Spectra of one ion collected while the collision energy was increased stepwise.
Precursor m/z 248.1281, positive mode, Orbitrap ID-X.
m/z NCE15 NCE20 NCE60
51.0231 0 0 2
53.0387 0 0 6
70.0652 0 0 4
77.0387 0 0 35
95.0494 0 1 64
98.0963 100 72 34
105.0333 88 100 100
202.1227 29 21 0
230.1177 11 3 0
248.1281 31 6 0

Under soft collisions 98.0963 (C6H12N+) leads; under hard collisions 105.0333 (C7H5O+) leads.
1. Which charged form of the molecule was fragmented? [M+H]+
2. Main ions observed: 230.1177 C14H16NO2+; 202.1227 C13H16NO+; 105.0333 C7H5O+; 98.0963 C6H12N+; 95.0494 C6H7O+; 77.0387 C6H5+
3. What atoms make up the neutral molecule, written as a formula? C14H17NO3
4. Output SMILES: O=C(O)C1(C)CCCCN1C(=O)c1ccccc1
